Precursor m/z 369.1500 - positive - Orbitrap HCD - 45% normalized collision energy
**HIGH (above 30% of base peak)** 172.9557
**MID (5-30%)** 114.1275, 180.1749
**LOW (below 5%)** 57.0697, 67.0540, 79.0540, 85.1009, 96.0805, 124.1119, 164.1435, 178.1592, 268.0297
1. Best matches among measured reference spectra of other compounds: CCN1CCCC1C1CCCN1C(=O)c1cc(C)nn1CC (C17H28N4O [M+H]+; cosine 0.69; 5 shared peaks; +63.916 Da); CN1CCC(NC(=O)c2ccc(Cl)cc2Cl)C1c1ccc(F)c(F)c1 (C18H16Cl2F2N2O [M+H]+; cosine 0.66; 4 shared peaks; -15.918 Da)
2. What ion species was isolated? [M+H]+
3. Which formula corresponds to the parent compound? C19H26Cl2N2O
4. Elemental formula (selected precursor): C19H27Cl2N2O+
5. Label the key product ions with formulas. 180.1749 C12H22N+, 172.9557 C7H3Cl2O+, 114.1275 C7H16N+, 57.0697 C4H9+
6. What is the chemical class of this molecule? Benzene and substituted derivatives / Benzoic acids and derivatives
7. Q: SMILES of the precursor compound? CC(C)(C)CCN1CC2C(CNC(=O)c3cc(Cl)cc(Cl)c3)C2C1
